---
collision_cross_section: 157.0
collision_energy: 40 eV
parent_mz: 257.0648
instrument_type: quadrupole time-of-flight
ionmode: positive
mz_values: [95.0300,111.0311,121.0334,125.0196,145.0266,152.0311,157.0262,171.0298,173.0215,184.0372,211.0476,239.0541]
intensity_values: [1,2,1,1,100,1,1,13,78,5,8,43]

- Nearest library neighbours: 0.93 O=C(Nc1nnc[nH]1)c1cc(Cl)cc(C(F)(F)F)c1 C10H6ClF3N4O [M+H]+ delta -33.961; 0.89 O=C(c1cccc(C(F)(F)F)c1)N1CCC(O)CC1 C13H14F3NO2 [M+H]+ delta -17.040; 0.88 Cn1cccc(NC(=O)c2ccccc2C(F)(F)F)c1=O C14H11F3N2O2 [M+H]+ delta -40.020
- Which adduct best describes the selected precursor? [M+H]+
- Identify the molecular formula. C10H7F3N4O
- Assigned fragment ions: 239.0541 C10H6F3N4+; 173.0215 C8H4F3O+; 145.0266 C7H4F3+
- Which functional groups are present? amide, benzene ring, trifluoromethyl
- Any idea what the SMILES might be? O=C(Nc1nnc[nH]1)c1cccc(C(F)(F)F)c1
